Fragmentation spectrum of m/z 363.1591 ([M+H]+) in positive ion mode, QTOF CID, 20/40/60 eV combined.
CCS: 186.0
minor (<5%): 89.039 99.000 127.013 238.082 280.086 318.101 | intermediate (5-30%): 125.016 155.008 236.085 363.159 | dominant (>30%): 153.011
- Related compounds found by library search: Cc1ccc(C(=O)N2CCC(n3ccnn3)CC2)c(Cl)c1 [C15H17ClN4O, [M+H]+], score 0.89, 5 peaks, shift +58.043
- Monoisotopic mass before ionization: 362.1510
- Formula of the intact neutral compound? C18H23ClN4O2
- Interpreted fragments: 318.101 C16H17ClN3O2+; 236.085 C13H15ClNO+; 153.011 C8H6ClO+; 125.016 C7H6Cl+
- Please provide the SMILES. Cc1ccc(C(=O)N2CCCCC2c2nnc(CN(C)C)o2)cc1Cl
